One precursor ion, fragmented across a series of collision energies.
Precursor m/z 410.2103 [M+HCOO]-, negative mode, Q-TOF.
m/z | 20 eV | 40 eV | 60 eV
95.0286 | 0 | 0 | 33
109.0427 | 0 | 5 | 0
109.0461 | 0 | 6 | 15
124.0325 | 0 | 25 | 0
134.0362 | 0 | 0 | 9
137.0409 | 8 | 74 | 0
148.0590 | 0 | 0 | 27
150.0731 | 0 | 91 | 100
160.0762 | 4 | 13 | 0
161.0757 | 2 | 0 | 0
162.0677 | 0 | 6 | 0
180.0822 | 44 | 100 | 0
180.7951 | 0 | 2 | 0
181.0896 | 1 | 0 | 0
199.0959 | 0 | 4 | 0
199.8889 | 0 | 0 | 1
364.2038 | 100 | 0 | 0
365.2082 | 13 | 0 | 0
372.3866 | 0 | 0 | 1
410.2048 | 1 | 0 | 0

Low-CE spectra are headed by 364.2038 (C19H27FN3O3-); high-CE spectra are headed by 150.0731 (C9H9FN-).
Fragments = 364.2038 C19H27FN3O3-; 160.0762 C10H10NO-; 150.0731 C9H9FN-; 137.0409 C8H6FO-; 109.0461 C7H6F-; 95.0286 C6H4F-
Formula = C19H28FN3O3
Smiles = CN(C)C1(CNC(=O)N2CCOC(c3cccc(F)c3)C2)CCOCC1
Name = N-{[4-(dimethylamino)oxan-4-yl]methyl}-2-(3-fluorophenyl)morpholine-4-carboxamide
